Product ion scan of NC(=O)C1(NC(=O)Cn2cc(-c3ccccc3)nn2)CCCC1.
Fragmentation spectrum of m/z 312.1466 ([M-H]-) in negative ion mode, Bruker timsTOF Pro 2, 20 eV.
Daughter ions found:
118.067 -- 0.16 (C8H8N-), 138.056 -- 0.11 (C7H8NO2-), 153.067 -- 0.52 (C7H9N2O2-), 165.068 -- 0.19, 172.065 -- 0.15 (C8H6N5-), 173.072 -- 0.25, 182.094 -- 0.25, 192.078 -- 0.13, 241.134 -- 0.16, 284.140 -- 0.16, 294.136 -- 0.12 (C16H16N5O-), 312.147 -- 1.00 (C16H18N5O2-)
